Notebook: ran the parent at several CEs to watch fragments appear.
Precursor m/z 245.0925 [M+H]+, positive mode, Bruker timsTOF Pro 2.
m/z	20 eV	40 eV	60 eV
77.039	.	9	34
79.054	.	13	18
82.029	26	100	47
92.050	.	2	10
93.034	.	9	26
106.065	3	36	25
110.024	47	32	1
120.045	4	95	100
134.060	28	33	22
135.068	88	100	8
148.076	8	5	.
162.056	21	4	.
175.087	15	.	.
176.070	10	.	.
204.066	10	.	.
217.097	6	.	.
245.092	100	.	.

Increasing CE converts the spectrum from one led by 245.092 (C13H13N2O3+) to one led by 120.045 (C7H6NO+).
1. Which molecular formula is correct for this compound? C13H12N2O3
2. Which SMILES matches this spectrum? O=C(c1cc(C)no1)N1CCOc2ccccc21
